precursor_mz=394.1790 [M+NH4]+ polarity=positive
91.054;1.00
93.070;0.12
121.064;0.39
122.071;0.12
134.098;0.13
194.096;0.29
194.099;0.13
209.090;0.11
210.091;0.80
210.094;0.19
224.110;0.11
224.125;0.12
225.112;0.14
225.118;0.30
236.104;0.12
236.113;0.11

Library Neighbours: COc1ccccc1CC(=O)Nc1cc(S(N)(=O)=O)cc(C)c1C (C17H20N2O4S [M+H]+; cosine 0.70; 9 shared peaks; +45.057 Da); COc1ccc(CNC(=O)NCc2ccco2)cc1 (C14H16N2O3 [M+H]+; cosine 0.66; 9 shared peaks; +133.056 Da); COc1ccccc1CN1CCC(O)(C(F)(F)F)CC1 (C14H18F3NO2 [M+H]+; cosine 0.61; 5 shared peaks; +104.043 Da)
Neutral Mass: 376.1457
Candidate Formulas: C19H24N2O4S (-1.3 ppm), C13H27Cl2FN4O3 (+2.0 ppm), C12H24N8O2S2 (-3.2 ppm), C9H26Cl2N10S (+3.2 ppm); 112 CHNOPSFCl formulas within 10 ppm
Formula: C19H24N2O4S
Fragments: 121.064 C8H9O+, 93.070 C7H9+, 91.054 C7H7+
Diagnostic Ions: 91.054 = benzyl/tropylium
Groups: amide, methoxy, sulfonamide, benzene ring
Smiles: COc1ccccc1CC(=O)Nc1cc(S(=O)(=O)N(C)C)cc(C)c1C
Instrument: Bruker timsTOF Pro 2
Collision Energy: 60 eV
Ccs: 282.0
